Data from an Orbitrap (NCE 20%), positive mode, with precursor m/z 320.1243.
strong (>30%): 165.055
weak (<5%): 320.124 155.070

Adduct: [M+H]+
Formula: C15H17N3O5
Precursor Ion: C15H18N3O5+
Fragments: 165.055 C9H9O3+
Smiles: COc1cc(OC)cc(C(=O)N2CCC3(C2)NC(=O)NC3=O)c1
